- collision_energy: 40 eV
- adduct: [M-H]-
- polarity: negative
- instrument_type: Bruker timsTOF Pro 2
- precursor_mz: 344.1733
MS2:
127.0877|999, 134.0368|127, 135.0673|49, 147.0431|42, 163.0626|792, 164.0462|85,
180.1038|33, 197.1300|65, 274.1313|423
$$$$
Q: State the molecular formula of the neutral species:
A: C17H23N5O3
Q: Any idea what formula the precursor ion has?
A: C17H22N5O3-
Q: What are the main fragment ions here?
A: 274.1313 C13H16N5O2-; 163.0626 C7H7N4O-; 127.0877 C6H11N2O-
Q: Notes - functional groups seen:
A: amide, piperidine, furan
Q: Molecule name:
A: 1-butanoyl-N-{[3-(furan-2-yl)-1H-1,2,4-triazol-5-yl]methyl}piperidine-2-carboxamide
Q: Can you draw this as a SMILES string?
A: CCCC(=O)N1CCCCC1C(=O)NCc1nc(-c2ccco2)n[nH]1
